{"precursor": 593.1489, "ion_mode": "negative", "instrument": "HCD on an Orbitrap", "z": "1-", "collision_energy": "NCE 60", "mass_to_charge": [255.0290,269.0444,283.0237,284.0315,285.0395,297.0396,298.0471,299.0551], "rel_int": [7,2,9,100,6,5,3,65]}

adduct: [M-H]-
formula: C27H30O15
class: Phenylpropanoids and polyketides > Flavonoids
smiles: COc1cc(-c2cc(=O)c3c(O)cc(OC4OC(CO)C(O)C(O)C4OC4OCC(O)(CO)C4O)cc3o2)ccc1O
name: 3'-Methoxyapiin
reported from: Apium graveolens
